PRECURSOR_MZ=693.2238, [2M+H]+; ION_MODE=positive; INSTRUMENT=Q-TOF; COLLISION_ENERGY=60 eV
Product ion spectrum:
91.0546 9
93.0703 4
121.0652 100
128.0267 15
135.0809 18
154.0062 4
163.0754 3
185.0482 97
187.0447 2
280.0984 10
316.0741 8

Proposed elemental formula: C18H19ClN2O3. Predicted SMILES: CNC(=O)c1ccc(Cl)c(NC(=O)CCc2ccccc2OC)c1.
